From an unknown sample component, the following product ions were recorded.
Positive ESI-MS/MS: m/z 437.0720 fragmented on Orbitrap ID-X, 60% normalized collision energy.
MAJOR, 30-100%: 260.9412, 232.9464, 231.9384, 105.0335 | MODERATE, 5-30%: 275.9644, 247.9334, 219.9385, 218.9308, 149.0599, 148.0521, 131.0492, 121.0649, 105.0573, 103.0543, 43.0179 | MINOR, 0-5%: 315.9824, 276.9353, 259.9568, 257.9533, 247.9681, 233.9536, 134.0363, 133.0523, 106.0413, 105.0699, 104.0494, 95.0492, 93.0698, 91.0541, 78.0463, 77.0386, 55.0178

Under [M+H]+, neutral M equals 437.0720 - 1.0073 = 436.0647 Da.
Allowing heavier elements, C19H21IN2O2 fits at -0.1 ppm (RDBE 10).
Given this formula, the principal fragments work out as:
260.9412 C8H6IO2+, loss of C11H16N2
232.9464 C7H6IO+, loss of C12H16N2O
231.9384 C7H5IO+, loss of C12H17N2O
103.0543 C8H7+, loss of C11H15IN2O2
43.0179 C2H3O+, loss of C17H19IN2O
With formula C19H21IN2O2, the structure that explains the spectrum is c1cccc(CCNCc2cc(I)c(OCC#N)c(OCC)c2)c1.
